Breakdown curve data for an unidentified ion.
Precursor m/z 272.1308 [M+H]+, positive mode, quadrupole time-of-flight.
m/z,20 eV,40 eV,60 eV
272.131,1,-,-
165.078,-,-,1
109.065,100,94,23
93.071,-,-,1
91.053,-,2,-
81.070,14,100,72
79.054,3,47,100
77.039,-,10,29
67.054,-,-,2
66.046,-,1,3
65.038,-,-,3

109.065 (C7H9O+) dominates at low energy and 79.054 (C6H7+) at high energy.
{"formula": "C13H21NO3S", "smiles": "CC1(C)CN(C(=O)C2C3CCCC32)CCS1(=O)=O"}
